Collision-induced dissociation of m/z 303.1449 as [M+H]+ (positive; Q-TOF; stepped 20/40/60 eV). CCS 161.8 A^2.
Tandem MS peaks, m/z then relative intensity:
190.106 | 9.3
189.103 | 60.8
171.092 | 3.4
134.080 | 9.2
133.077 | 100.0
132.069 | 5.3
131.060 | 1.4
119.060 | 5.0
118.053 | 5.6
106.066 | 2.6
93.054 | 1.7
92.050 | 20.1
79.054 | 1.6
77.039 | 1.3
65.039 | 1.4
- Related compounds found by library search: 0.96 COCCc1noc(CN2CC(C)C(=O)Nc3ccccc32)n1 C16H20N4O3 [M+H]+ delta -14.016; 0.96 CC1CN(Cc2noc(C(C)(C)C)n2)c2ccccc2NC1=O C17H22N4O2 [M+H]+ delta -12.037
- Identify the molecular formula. C15H18N4O3
- Identify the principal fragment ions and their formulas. 189.103 C11H13N2O+; 133.077 C8H9N2+; 132.069 C8H8N2+; 118.053 C7H6N2+; 92.050 C6H6N+
- Structure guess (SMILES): COCc1noc(CN2CC(C)C(=O)Nc3ccccc32)n1
- Which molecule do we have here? 5-{[3-(methoxymethyl)-1,2,4-oxadiazol-5-yl]methyl}-3-methyl-2,3,4,5-tetrahydro-1H-1,5-benzodiazepin-2-one
